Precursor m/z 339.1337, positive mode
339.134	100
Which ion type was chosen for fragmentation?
[M+H]+
Determine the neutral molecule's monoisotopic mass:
338.1267
Based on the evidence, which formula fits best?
C19H18N2O4
Propose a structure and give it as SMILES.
COc1cc(OC)cc(C(=O)NCc2cncc(-c3ccco3)c2)c1
Instrument:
Orbitrap ID-X
CE:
NCE 20%
